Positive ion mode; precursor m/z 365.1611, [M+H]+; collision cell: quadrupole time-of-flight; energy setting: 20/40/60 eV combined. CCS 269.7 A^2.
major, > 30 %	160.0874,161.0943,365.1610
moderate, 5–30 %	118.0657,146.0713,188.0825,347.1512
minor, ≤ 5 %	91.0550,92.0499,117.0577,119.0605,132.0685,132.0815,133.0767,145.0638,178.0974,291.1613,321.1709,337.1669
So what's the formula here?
C20H20N4O3
Can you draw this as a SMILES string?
Cc1cc(C(=O)Nc2ccc(C3CC3C(=O)O)cc2)c2c(C)nn(C)c2n1
